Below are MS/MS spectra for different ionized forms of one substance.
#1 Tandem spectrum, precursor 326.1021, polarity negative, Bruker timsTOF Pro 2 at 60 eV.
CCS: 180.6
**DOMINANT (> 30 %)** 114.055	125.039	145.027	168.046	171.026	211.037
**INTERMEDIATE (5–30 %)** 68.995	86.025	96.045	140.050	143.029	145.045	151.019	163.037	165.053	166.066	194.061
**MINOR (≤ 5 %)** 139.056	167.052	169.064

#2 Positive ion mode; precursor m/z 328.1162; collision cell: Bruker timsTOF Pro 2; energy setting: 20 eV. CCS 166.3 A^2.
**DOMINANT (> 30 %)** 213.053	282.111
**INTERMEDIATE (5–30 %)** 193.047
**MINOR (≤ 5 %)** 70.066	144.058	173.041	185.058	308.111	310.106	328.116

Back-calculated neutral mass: 327.1094 from 326.1021 as [M-H]-, 327.1089 from 328.1162 as [M+H]+.
{"formula": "C16H16F3NO3", "fragments": "from the [M+H]+ precursor, 310.106 C16H15F3NO2+; 282.111 C15H15F3NO+; 213.053 C13H9O3+", "smiles": "O=C(NC1(C(=O)O)CCC1)C1CC1c1ccccc1C(F)(F)F"}
